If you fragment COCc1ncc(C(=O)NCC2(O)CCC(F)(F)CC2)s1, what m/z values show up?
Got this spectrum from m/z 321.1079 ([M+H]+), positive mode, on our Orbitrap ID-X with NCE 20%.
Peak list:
Strong (>30%)	289.0824 [C12H15F2N2O2S+]	155.0275 [C6H7N2OS+]
Medium (5-30%)	321.1086 [C13H19F2N2O3S+]	156.0115 [C6H6NO2S+]	283.0919	303.0982 [C13H17F2N2O2S+]	111.0606 [C7H8F+]	173.0383 [C6H9N2O2S+]	126.0009 [C5H4NOS+]	263.0855
Weak (<5%)	112.0217 [C5H6NS+]	271.0719 [C12H13F2N2OS+]	269.0765	307.0930 [C12H17F2N2O3S+]	228.0659	243.0766
